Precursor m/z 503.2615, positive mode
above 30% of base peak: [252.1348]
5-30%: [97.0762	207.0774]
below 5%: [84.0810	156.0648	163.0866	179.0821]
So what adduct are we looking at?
[2M+H]+
From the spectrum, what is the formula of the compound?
C12H17N3O3
Assigned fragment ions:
252.1348 C12H18N3O3+, 207.0774 C10H11N2O3+, 163.0866 C9H11N2O+, 156.0648 C7H10NO3+, 97.0762 C5H9N2+
What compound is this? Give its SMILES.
CCN1C(=O)CC(C(=O)O)C1c1nccn1CC
MS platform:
Bruker timsTOF Pro 2
Collision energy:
20/40/60 eV combined
CCS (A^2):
215.4
